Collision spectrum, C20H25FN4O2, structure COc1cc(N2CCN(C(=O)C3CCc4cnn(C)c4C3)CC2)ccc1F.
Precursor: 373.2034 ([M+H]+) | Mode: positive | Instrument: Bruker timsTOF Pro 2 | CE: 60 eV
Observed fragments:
77.0386,12.4 C6H5+
93.0574,11.0
94.0652,28.5 C6H8N+
95.0641,12.3
108.0811,10.4 C7H10N+
120.0686,11.4 C7H8N2+
135.0923,100.0
168.0826,13.0 C9H11FNO+
Collision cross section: 197.3
